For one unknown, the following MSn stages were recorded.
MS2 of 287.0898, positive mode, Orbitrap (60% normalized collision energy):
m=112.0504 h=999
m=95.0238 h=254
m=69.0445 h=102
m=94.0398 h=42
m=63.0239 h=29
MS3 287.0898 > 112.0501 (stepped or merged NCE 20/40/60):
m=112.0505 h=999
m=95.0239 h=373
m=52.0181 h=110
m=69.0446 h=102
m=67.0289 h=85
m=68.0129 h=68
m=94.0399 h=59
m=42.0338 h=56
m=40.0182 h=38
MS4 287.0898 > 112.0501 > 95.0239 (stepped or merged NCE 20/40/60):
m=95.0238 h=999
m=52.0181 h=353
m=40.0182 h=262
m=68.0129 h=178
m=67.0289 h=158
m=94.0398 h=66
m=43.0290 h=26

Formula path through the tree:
C9H12FN6O4+ -(C5H6FN3O3)-> C4H6N3O+ -(H3N)-> C4H3N2O+
adduct	[M+H]+
formula	C9H11FN6O4
name	Azvudine
smiles	[N-]=[N+]=NC1(CO)OC(n2ccc(N)nc2=O)C(F)C1O
